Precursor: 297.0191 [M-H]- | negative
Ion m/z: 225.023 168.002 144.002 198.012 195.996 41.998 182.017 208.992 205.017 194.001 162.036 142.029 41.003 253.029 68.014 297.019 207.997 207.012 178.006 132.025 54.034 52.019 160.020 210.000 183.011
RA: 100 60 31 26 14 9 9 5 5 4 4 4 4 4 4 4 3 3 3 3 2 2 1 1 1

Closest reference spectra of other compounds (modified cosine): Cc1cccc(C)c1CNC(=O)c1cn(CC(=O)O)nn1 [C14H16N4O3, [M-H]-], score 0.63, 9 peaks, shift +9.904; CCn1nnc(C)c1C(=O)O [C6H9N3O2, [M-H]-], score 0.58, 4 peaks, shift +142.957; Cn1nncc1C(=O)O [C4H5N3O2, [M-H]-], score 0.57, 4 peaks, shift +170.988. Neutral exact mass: 298.0269. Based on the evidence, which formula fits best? C11H8ClFN4O3. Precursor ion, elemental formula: C11H7ClFN4O3-. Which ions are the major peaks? 253.029 C10H7ClFN4O-, 144.002 C6H4ClFN-, 41.998 CNO-, 41.003 C2HO-. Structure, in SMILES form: O=C(O)Cn1cc(C(=O)Nc2ccc(Cl)c(F)c2)nn1. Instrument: Orbitrap ID-X. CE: NCE 15/20/60 merged.
